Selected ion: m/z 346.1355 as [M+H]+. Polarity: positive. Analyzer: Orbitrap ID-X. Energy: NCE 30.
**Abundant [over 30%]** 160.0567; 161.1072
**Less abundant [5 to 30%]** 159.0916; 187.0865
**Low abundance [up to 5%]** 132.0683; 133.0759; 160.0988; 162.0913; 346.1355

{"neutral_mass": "345.1289", "candidate_formulas": "C18H17F2N3O2 (-1.9 ppm), C19H21FNO2P (-3.4 ppm), C24H15N3 (+4.7 ppm); 36 CHNOPSFCl formulas within 5 ppm", "formula": "C18H17F2N3O2", "fragments": "187.0865 C11H11N2O+, 161.1072 C10H13N2+, 160.0567 C7H8F2NO+, 159.0916 C10H11N2+", "smiles": "FC(F)Oc1ccc(NC(=O)Nc2cn(CC)c3ccccc23)cc1"}
